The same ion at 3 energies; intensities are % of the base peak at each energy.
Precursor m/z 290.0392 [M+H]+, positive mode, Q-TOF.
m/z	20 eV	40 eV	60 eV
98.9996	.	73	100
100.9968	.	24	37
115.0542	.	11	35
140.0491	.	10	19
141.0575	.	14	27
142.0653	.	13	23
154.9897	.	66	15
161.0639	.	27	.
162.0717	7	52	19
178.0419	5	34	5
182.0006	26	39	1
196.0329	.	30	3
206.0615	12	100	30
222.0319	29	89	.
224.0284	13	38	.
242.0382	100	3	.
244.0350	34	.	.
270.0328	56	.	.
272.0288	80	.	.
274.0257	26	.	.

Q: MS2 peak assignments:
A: 272.0288 C12H9ClF2NO2+, 270.0328 C12H10ClFNO3+, 242.0382 C11H10ClFNO2+, 222.0319 C11H9ClNO2+, 206.0615 C11H9FNO2+, 196.0329 C10H8ClFN+, 182.0006 C8H5ClNO2+, 178.0419 C10H9ClN+
Q: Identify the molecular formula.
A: C12H10ClF2NO3
Q: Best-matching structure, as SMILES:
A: CC1(C(=O)Nc2ccc(Cl)c(C(=O)O)c2)CC1(F)F
Q: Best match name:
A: 2-chloro-5-(2,2-difluoro-1-methylcyclopropaneamido)benzoic acid
